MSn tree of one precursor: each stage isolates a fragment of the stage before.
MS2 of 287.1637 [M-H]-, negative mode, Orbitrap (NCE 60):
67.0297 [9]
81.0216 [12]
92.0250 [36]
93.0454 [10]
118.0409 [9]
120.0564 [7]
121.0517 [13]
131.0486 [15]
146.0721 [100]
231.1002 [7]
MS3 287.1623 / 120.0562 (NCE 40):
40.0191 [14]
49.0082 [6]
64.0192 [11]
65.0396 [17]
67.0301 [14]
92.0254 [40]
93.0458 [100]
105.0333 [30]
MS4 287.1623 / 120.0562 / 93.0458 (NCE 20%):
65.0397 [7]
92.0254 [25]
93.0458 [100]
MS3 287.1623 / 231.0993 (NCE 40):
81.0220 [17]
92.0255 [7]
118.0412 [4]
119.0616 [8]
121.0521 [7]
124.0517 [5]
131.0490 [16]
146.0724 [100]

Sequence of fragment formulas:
C14H19N6O-, minus C4H8 gives C10H11N6O-
{"formula": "C14H20N6O", "smiles": "CN(C(=O)c1n[nH]nc1-c1ccnn1C)C1CC(C)(C)C1"}
